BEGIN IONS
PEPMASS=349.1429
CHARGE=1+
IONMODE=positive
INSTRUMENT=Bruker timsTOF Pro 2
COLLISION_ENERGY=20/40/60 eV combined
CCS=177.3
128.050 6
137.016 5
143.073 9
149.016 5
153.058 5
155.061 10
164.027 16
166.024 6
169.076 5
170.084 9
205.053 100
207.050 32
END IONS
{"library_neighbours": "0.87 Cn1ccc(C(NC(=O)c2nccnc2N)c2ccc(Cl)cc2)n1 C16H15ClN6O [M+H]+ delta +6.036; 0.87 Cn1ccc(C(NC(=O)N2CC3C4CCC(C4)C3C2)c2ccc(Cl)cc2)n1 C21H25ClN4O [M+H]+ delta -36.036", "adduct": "[M+H]+", "formula": "C17H21ClN4O2", "smiles": "CC1CN(Cc2cn(C)nc2-c2ccccc2Cl)CC(C(N)=O)O1"}
